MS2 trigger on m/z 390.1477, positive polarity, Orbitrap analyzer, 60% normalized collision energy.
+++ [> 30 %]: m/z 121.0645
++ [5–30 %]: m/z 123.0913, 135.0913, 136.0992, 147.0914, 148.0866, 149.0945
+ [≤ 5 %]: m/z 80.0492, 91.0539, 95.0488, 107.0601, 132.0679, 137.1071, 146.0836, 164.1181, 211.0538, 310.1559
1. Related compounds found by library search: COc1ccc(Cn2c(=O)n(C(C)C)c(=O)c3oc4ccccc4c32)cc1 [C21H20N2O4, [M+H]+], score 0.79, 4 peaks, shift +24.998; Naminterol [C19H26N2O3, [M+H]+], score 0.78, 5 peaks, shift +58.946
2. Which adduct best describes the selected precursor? [M+H]+
3. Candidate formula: C19H23N3O4S
4. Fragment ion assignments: 136.0992 C8H12N2+, 135.0913 C8H11N2+, 121.0645 C8H9O+
5. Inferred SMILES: COc1ccc(CCC(=O)Nc2cc3c(cc2C)N(C)S(=O)(=O)N3C)cc1
